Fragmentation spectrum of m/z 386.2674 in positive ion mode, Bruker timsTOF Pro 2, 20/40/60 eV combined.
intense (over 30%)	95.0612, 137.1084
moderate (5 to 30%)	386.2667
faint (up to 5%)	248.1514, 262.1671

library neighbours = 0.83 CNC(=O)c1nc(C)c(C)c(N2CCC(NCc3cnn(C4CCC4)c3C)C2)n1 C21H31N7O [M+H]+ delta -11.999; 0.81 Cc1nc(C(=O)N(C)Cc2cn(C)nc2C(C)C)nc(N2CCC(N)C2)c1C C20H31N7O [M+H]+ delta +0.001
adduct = [M+H]+
neutral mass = 385.2590
formula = C20H31N7O
smiles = CNC(=O)c1nc(C)c(C)c(N2CCC(NCc3cn(C(C)C)nc3C)C2)n1
